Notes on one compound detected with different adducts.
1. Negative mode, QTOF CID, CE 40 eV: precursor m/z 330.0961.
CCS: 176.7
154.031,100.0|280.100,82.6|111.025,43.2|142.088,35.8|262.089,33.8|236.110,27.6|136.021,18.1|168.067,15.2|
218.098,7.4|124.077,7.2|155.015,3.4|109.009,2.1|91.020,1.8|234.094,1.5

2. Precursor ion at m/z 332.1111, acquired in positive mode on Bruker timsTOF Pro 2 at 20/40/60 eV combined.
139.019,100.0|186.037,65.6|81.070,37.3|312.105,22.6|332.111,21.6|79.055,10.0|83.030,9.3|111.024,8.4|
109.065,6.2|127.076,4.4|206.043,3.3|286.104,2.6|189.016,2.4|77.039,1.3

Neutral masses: 331.1034 from 330.0961 as [M-H]-; 331.1038 from 332.1111 as [M+H]+.
Q: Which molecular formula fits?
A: C15H16F3NO4
Q: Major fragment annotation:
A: from the [M-H]- precursor, 280.100 C14H15FNO4-, 262.089 C14H13FNO3-, 154.031 C7H5FNO2-, 142.088 C7H12NO2-, 111.025 C6H4FO-
Q: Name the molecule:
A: 4-[2-(difluoromethoxy)-4-fluorobenzamido]cyclohexane-1-carboxylic acid
Q: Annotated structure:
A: O=C(NC1CCC(C(=O)O)CC1)c1ccc(F)cc1OC(F)F
